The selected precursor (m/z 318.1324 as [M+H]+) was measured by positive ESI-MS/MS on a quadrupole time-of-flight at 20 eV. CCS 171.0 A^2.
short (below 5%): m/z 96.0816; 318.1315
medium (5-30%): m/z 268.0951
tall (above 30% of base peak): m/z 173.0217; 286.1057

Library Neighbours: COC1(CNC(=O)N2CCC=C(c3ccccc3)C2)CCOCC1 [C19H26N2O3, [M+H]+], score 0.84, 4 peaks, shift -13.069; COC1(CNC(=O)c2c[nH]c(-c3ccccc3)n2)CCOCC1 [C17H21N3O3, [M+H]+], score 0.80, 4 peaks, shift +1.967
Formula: C15H18F3NO3
Rdbe: 6
Smiles: COC1(CO)CCN(C(=O)c2cccc(C(F)(F)F)c2)CC1
